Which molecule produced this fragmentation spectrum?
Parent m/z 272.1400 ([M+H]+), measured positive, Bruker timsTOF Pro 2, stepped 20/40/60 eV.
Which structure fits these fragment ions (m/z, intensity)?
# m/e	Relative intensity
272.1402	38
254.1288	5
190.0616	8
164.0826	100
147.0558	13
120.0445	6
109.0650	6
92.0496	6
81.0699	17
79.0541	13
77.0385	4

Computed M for [M+H]+: 272.1400 - 1.0073 = 271.1327
Taking C15H17N3O2 from the 18 candidates at 10 ppm (+2.4 ppm error, RDBE 9).
Peak-by-peak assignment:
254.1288 C15H16N3O+, loss of water (H2O)
190.0616 C9H8N3O2+, loss of C6H10
164.0826 C8H10N3O+, loss of C7H8O
147.0558 C8H7N2O+, loss of C7H11NO
109.0650 C7H9O+, loss of C8H9N3O
92.0496 C6H6N+, loss of C9H12N2O2
81.0699 C6H9+, loss of C9H9N3O2
79.0541 C6H7+, loss of C9H11N3O2
77.0385 C6H5+, loss of C9H13N3O2
Fragment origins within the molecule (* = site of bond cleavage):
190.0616 *C(=O)Nc1ncnc2oc(C)c(C)c12
164.0826 *Nc1ncnc2oc(C)c(C)c12
147.0558 *c1ncnc2oc(C)c(C)c12
109.0650 *C(=O)C1CC1C1CC1
So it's c1(C)c(C)oc2ncnc(NC(=O)C3CC3C3CC3)c12, which fits C15H17N3O2.
